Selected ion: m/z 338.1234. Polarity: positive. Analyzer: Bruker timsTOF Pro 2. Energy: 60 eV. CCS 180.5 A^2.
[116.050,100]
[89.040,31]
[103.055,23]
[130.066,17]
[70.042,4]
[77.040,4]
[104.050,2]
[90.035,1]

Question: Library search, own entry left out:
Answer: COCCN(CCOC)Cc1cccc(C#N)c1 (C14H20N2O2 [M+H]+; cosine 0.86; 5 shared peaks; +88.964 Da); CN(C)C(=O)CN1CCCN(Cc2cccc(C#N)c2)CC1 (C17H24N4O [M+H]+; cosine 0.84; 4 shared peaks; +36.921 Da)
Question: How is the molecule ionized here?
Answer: [M+H]+
Question: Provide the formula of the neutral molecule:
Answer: C15H14F3N5O
Question: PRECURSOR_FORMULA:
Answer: C15H15F3N5O+
Question: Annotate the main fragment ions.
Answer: 70.042 C2H4N3+
Question: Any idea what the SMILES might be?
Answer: CC(C(=O)N(Cc1ccc(C#N)cc1)CC(F)(F)F)n1cncn1
